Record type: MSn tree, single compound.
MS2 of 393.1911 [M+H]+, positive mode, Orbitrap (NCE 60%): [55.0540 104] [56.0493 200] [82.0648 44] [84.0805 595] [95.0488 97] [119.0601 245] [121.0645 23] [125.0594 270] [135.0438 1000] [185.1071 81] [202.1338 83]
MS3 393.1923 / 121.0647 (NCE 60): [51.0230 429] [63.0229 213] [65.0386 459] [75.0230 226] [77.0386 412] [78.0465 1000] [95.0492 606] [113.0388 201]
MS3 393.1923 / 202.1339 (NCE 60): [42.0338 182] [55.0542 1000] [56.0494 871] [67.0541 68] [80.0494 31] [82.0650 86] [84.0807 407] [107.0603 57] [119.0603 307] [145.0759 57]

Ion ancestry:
C22H25N4O3+, minus C10H9NO3 gives C12H16N3+
Formula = C22H24N4O3
Smiles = COc1cccc(C(=O)NCC(=O)N2CCC(c3c[nH]c4ncccc34)CC2)c1
